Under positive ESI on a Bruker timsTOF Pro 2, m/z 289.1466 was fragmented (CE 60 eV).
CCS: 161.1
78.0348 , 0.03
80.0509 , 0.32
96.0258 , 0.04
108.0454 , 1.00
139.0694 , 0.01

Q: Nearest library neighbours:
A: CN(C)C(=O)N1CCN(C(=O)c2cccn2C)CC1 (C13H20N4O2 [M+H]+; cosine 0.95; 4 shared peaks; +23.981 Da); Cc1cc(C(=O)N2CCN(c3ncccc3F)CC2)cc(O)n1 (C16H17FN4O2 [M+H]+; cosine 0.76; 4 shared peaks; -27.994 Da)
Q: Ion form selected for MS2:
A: [M+H]+
Q: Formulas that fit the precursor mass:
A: C15H17FN4O (+2.4 ppm), C15H25FS2 (+4.0 ppm), C15H20N4S (-5.4 ppm); 23 CHNOPSFCl formulas within 10 ppm
Q: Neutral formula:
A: C15H17FN4O
Q: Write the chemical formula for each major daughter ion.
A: 108.0454 C6H6NO+, 96.0258 C5H3FN+
Q: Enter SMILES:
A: Cn1cccc1C(=O)N1CCN(c2ccc(F)cn2)CC1
